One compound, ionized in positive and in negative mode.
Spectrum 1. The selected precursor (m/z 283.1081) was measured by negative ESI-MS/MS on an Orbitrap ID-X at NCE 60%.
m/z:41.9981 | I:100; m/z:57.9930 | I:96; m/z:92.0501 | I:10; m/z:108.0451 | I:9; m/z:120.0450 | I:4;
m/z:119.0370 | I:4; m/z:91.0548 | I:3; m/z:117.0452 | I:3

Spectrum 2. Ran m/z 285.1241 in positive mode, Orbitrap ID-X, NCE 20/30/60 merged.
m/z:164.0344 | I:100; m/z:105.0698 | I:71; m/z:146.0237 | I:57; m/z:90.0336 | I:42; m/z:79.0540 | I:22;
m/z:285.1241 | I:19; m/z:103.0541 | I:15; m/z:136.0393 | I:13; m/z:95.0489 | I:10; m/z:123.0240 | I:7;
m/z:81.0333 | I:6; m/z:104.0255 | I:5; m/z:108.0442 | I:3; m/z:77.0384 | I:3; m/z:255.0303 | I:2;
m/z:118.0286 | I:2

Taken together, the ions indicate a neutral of 284.1154 from 283.1081 as [M-H]-, 284.1168 from 285.1241 as [M+H]+.
Question: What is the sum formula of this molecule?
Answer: C16H16N2O3
Question: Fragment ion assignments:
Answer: from the [M-H]- precursor, 120.0450 C7H6NO-; 108.0451 C6H6NO-; 92.0501 C6H6N-; 57.9930 CNO2-; 41.9981 CNO-
Question: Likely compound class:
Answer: Benzene and substituted derivatives / Benzoic acids and derivatives
Question: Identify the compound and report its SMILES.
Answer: O=C(NCCc1ccccc1)c1cccc(C(=O)NO)c1
